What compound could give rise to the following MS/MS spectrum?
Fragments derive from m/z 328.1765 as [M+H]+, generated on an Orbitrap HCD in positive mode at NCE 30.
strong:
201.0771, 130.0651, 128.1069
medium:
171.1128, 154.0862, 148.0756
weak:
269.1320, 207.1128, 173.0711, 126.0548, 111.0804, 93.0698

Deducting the [M+H]+ adduct from the precursor gives 328.1765 - 1.0073 = 327.1692 Da.
Within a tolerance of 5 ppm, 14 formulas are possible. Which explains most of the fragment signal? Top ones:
C17H29NOS2 +0.5 ppm, 50%
C17H21N5O2 -0.9 ppm, 99%
C9H25N7O4S +1.1 ppm, 50%
C12H22ClN9 +1.7 ppm, 73%
C14H22FN5O3 -4.4 ppm, 71%
Second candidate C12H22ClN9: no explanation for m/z 128.1069. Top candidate C17H21N5O2: C7H14NO+.
Fragment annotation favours C17H21N5O2, with a -0.9 ppm error and RDBE of 10.
Main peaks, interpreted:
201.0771 C10H9N4O+, loss of C7H13NO
171.1128 C8H15N2O2+, loss of C9H7N3
154.0862 C8H12NO2+, loss of C9H10N4
148.0756 C9H10NO+, loss of C8H12N4O
128.1069 C7H14NO+, loss of C10H8N4O
111.0804 C7H11O+, loss of C10H11N5O
Matched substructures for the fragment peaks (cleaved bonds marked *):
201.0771 *C(=O)NCc1cn(-c2ccccc2)nn1
171.1128 *NC(=O)N1CCC2(CCOC2)C1
154.0862 *C(=O)N1CCC2(CCOC2)C1
128.1069 *N1CCC2(CCOC2)C1
Everything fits O=C(NCc1cn(-c2ccccc2)nn1)N1CCC2(CCOC2)C1, a C17H21N5O2 molecule.
